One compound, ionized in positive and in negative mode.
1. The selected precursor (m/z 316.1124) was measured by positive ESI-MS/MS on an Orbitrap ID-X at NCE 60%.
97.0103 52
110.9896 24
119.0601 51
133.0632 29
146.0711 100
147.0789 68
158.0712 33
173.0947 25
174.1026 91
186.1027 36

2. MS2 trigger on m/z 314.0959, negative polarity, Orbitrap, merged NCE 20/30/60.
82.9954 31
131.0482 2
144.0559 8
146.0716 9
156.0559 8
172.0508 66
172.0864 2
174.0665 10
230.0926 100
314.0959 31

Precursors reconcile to 315.1051 from 316.1124 as [M+H]+; 315.1032 from 314.0959 as [M-H]-.
Q: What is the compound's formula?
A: C16H17N3O2S
Q: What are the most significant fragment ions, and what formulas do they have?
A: from the [M+H]+ precursor, 174.1026 C10H12N3+; 147.0789 C8H9N3+; 146.0711 C8H8N3+; 119.0601 C7H7N2+; 97.0103 C5H5S+
Q: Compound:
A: 2-{2-[(3-hydroxypropyl)amino]-1H-benzimidazol-1-yl}-1-(2-thienyl)ethanone
Q: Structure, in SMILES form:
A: n1(CC(=O)c2cccs2)c(NCCCO)nc2ccccc21
